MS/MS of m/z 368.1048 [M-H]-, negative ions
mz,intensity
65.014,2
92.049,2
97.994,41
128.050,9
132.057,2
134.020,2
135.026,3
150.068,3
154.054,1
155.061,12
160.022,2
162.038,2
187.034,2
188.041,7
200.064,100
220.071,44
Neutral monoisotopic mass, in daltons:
369.1123
Candidate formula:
C17H18F3N3OS
Which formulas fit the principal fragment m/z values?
188.041 C10H8N2S-, 97.994 C3H2N2S-
Neutral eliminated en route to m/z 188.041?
C7H9F3NO
Tentative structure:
O=C(Nc1ncc(Cc2ccccc2)s1)N1CCCC(C(F)(F)F)C1
Which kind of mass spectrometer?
Bruker timsTOF Pro 2
CE:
60 eV
CCS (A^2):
190.2
